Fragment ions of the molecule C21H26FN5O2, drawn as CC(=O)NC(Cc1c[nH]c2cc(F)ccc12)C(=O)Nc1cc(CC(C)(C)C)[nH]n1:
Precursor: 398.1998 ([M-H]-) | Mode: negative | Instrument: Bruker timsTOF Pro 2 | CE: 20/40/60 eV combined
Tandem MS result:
short (<5%): [95.048 / 178.099 [C9H12N3O-]]
medium (5-30%): [98.024 [C4H4NO2-]]
tall (>30%): [152.119 [C8H14N3-] / 209.140 [C10H17N4O-] / 251.150 [C12H19N4O2-] / 398.199 [C21H25FN5O2-]]
